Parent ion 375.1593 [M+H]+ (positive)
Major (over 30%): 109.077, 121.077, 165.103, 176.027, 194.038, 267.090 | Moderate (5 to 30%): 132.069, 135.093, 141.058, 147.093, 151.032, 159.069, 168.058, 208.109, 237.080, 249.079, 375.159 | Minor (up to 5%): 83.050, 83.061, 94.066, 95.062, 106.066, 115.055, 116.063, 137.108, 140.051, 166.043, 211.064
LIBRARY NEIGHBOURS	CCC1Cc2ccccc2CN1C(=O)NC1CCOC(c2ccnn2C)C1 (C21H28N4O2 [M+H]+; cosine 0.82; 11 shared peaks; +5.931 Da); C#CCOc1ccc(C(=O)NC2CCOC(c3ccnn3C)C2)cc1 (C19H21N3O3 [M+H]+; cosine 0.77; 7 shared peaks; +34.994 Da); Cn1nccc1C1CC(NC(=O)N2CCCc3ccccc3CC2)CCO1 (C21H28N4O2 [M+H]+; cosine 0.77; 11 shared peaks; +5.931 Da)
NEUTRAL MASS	374.1510
CANDIDATE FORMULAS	C19H23ClN4O2 (+2.9 ppm), C18H23N4O3P (+3.3 ppm), C12H26N2O11 (-4.4 ppm), C12H19F5N6O2 (+8.2 ppm); 99 CHNOPSFCl formulas within 10 ppm
FORMULA	C19H23ClN4O2
PRECURSOR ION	C19H24ClN4O2+
GROUPS	urea, benzene ring, pyrazole, aryl chloride
SMILES	Cn1nccc1C1CC(NC(=O)N2CCc3cccc(Cl)c3C2)CCO1
INSTRUMENT	Bruker timsTOF Pro 2
COLLISION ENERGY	stepped 20/40/60 eV
